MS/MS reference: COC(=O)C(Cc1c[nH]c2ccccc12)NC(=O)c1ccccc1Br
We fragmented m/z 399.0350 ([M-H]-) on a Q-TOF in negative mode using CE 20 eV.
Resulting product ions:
269.977=100 C10H9BrNO3-, 78.919=42 Br-, 237.952=24 C9H5BrNO2-, 114.019=9 C4H4NO3-, 399.036=4 C19H16BrN2O3-, 239.945=4, 193.962=3 C8H5BrN-, 98.995=2
